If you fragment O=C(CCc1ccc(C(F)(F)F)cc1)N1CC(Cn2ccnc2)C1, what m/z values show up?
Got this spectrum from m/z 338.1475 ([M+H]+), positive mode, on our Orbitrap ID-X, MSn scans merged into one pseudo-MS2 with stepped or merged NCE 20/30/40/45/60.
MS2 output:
High (30-100%): [70.0648,153.0508,318.1410,338.1471]
Mid (5-30%): [69.0444,81.0445,107.0601,109.0758,121.0758,127.0352,133.0446,138.1023,164.0817,173.0572]
Low (0-5%): [83.0290,102.0462,106.0524,139.0864,159.0413,181.0458]
